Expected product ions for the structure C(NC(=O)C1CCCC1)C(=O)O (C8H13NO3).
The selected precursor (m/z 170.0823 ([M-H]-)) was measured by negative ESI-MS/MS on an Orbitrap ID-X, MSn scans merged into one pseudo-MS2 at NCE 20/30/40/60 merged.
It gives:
m/z (Th)	74.0243	124.0764	126.0921	170.0819
Relative	616	51	134	999
ion	C2H4NO2-	C7H10NO-	C7H12NO-	C8H12NO3-
